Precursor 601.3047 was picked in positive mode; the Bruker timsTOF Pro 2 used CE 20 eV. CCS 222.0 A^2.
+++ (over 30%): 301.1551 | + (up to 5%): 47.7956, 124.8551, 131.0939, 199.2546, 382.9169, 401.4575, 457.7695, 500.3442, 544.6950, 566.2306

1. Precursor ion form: [2M+H]+
2. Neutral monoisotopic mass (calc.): 300.1474
3. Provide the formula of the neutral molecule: C17H20N2O3
4. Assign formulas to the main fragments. 301.1551 C17H21N2O3+
